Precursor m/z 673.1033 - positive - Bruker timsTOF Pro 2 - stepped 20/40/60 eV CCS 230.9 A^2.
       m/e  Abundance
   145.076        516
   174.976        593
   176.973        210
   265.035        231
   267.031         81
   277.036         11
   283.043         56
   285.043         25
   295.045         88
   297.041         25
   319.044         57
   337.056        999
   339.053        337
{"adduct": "[2M+H]+", "formula": "C16H11ClF2N2O2", "fragments": "319.044 C16H10ClF2N2O+; 174.976 C7H2ClF2O+; 145.076 C9H9N2+", "smiles": "O=C1CCN(C(=O)c2ccc(F)c(Cl)c2F)c2ccccc2N1", "name": "5-(3-chloro-2,4-difluorobenzoyl)-2,3,4,5-tetrahydro-1H-1,5-benzodiazepin-2-one"}
